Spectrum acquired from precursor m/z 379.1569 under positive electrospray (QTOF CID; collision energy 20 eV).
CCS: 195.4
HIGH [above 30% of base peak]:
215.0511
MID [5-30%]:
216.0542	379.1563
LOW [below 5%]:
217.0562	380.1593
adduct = [M+H]+
formula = C21H19FN4O2
smiles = O=C(c1ccc(Oc2ccc(F)cc2)cc1)N1CCN(c2ncccn2)CC1
